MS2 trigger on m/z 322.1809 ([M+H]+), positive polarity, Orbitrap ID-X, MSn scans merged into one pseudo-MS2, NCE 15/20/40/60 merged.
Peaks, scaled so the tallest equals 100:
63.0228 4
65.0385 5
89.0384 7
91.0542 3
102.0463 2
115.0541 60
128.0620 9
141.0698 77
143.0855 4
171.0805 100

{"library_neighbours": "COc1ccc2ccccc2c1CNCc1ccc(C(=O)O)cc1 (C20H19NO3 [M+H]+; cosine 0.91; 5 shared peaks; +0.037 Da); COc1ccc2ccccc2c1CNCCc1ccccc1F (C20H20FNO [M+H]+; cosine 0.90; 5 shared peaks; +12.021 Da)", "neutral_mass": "321.1729", "candidate_formulas": "C8H22F3N7O3 (0.0 ppm), C12H25FN5O2P (+2.0 ppm), C21H23NO2 (+2.3 ppm), C15H25F2NO4 (-4.8 ppm); 14 CHNOPSFCl formulas within 5 ppm", "formula": "C21H23NO2", "precursor_ion": "C21H24NO2+", "fragments": "171.0805 C12H11O+, 143.0855 C11H11+, 141.0698 C11H9+, 128.0620 C10H8+, 115.0541 C9H7+, 89.0384 C7H5+, 65.0385 C5H5+, 63.0228 C5H3+", "diagnostic_ions": "91.0542 = benzyl/tropylium", "groups": "methoxy, secondary amine, benzene ring", "smiles": "COc1ccc(CCNCc2c(OC)ccc3ccccc23)cc1"}
